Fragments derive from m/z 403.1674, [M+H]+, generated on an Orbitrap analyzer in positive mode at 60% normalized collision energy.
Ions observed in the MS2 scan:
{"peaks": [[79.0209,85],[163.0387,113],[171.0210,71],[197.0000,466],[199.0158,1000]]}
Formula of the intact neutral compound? C23H27ClO4
Putative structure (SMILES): CC(C=CC1(C)C(C)C=CC(=O)C1C)=CCc1c(O)c(Cl)c(C)c(C=O)c1O
Give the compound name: Ilicicolin E
